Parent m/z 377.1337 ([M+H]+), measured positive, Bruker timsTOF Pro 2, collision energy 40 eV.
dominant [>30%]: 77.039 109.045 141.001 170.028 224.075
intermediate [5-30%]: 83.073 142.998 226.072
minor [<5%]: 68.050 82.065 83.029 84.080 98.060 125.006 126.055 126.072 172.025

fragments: 109.045 C7H6F+, 84.080 C5H10N+, 83.073 C5H9N+, 82.065 C5H8N+, 77.039 C6H5+
formula: C19H21FN2O3S
groups: amide; sulfonamide; benzene ring; piperidine; aryl fluoride
smiles: c1ccc(F)cc1CNC(=O)C1CCCN(S(=O)(=O)c2ccccc2)C1
